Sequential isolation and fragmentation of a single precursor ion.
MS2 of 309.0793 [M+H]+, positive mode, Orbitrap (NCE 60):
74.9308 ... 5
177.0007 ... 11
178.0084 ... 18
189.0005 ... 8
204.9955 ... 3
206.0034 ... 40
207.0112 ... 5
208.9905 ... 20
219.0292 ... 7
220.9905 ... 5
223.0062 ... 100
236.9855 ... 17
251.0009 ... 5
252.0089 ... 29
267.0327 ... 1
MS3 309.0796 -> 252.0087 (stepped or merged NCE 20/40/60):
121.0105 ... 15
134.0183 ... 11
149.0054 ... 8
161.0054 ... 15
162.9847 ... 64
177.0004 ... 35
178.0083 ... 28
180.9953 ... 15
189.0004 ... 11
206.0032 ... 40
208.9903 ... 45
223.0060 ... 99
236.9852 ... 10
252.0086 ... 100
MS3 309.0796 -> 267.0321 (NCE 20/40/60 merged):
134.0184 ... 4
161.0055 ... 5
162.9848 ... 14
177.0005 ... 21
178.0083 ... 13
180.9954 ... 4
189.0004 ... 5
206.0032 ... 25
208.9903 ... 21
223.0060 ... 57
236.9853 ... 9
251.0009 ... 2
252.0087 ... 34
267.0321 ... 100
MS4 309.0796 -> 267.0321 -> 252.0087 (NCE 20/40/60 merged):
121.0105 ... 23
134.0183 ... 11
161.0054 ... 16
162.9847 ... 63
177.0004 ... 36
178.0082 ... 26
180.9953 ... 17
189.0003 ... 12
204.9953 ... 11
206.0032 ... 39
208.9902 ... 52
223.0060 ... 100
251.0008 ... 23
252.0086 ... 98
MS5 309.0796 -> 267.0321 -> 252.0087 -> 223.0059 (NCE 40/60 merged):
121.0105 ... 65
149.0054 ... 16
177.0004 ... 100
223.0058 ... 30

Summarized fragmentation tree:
C15H17O5S+ -(C4H9)-> C11H8O5S+
C15H17O5S+ -(C3H6)-> C12H11O5S+ -(CH3)-> C11H8O5S+ -(CHO)-> C10H7O4S+
{"formula": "C15H16O5S", "class": "Isothiochromenes", "smiles": "COc1ccc2cc(C(=O)OC(C)C)sc(=O)c2c1OC"}
